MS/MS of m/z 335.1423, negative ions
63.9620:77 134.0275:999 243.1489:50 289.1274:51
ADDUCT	[M-H]-
CANDIDATE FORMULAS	C12H24F4N2O2S (+0.3 ppm), C18H17FN6 (-0.9 ppm), C16H26ClFO4 (-2.3 ppm), C17H24N2O3S (-3.5 ppm); 26 CHNOPSFCl formulas within 5 ppm
FORMULA	C17H24N2O3S
SMILES	O=C(NC(c1ccccc1)C1CCCC1)N1CCS(=O)(=O)CC1
INSTRUMENT	Orbitrap ID-X
COLLISION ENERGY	20% (normalized)
